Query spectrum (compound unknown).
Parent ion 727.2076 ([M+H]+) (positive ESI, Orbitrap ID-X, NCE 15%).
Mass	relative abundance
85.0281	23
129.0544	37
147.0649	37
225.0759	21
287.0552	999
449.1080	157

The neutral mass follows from [M+H]+ as 727.2076 - 1.0073 = 726.2003 Da.
Tolerance 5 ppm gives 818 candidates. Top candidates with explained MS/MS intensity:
C36H32FN6O8P 0.0 ppm, 100%
C33H37ClF2N2O12 0.0 ppm, 100%
C30H34N10O8S2 +0.1 ppm, 100%
C45H30N2O8 +0.1 ppm, 100%
C32H38O19 -0.6 ppm, 100%
Tie-break: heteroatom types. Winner C32H38O19 (-0.6 ppm, RDBE 14); runner-up C45H30N2O8 needs more element kinds.
Main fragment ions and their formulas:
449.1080 C21H21O11+, loss of C11H18O8
287.0552 C15H11O6+, loss of C17H28O13
147.0649 C6H11O4+, loss of C26H28O15
129.0544 C6H9O3+, loss of C26H30O16
npclassifier: Shikimates and Phenylpropanoids / Flavonoids
Has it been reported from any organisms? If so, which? Vicia faba, Phaseolus vulgaris, Camellia sinensis
Answer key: Camelliaside B (C32H38O19); SMILES CC1OC(OCC2OC(Oc3c(-c4ccc(O)cc4)oc4cc(O)cc(O)c4c3=O)C(OC3OCC(O)C(O)C3O)C(O)C2O)C(O)C(O)C1O
